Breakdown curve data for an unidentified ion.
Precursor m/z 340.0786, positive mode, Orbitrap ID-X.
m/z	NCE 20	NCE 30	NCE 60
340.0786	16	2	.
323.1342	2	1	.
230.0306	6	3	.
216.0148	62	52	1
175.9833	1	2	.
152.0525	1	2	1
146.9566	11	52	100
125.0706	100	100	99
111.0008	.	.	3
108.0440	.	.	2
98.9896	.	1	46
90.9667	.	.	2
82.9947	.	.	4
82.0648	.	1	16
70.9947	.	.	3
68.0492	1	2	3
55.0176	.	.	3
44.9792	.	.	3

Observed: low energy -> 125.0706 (C6H9N2O+) base peak; high energy -> 146.9566 (C4H3O2S2+) base peak.
Question: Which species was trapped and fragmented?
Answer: [M+H]+
Question: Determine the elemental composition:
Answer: C14H17N3O3S2
Question: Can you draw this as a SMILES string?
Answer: C1(Oc2nc(C)cc(C)n2)CCN(S(=O)(=O)c2cccs2)C1
